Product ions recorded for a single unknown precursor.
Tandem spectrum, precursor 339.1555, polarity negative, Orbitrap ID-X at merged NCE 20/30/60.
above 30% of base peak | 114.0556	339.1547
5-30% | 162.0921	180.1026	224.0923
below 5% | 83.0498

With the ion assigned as [M-H]-, the free molecule has mass 339.1555 + 1.0073 = 340.1628.
Formula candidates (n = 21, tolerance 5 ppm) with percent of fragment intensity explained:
C10H25N6O5P +1.1 ppm, 94%
C14H26F2N2O3S -1.3 ppm, 94%
C16H24N2O6 -1.9 ppm, 100%
Formula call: C16H24N2O6 | -1.9 ppm | RDBE 6
Peak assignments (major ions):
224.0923 C11H14NO4-, loss of C5H9NO2
180.1026 C10H14NO2-, loss of C6H9NO4
162.0921 C10H12NO-, loss of C6H11NO5
114.0556 C5H8NO2-, loss of C11H15NO4
What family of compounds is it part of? Amino acids, peptides, and analogues
Compound: Miridesap. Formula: C16H24N2O6. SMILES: O=C(O)C1CCCN1C(=O)CCCCC(=O)N1CCCC1C(=O)O.
